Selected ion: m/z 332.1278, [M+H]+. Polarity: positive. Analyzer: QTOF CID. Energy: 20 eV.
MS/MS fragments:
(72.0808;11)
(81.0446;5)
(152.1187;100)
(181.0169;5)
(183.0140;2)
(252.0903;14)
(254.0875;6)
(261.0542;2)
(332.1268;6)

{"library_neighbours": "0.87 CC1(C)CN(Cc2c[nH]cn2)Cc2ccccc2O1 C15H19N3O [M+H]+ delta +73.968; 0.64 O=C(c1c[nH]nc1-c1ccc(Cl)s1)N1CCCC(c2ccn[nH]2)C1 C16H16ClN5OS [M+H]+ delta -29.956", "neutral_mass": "331.1200", "candidate_formulas": "C16H18ClN5O (+1.6 ppm), C13H21F4NO2S (-7.2 ppm), C11H20F3N3O3S (+8.4 ppm); 60 CHNOPSFCl formulas within 10 ppm", "formula": "C16H18ClN5O", "fragments": "252.0903 C12H15ClN3O+; 181.0169 C8H6ClN2O+; 152.1187 C8H14N3+; 81.0446 C4H5N2+; 72.0808 C4H10N+", "smiles": "n1c[nH]cc1CN(Cc1nnc(-c2ccccc2Cl)o1)C(C)C", "name": "{[5-(2-chlorophenyl)-1,3,4-oxadiazol-2-yl]methyl}[(1H-imidazol-4-yl)methyl](propan-2-yl)amine"}
